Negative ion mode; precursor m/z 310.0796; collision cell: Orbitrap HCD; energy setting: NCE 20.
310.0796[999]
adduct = [M-H]-
neutral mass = 311.0870
formula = C17H11F2N3O
